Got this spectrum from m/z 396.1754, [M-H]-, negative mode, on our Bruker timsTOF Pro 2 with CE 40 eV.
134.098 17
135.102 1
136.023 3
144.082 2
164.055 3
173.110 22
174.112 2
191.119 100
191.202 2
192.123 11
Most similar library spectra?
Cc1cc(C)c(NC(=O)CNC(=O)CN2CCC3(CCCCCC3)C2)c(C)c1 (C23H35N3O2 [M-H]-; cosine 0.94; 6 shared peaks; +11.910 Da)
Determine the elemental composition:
C22H27N3O2S
What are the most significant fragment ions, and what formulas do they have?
191.119 C11H15N2O-; 173.110 C11H13N2-; 136.023 C7H6NS-; 134.098 C9H12N-
Rings/DBs:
11
Resolved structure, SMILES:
Cc1cc(C)c(NC(=O)CNC(=O)CN2CCCSc3ccccc32)c(C)c1
So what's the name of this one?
2-(2,3,4,5-tetrahydro-1,5-benzothiazepin-5-yl)-N-{[(2,4,6-trimethylphenyl)carbamoyl]methyl}acetamide
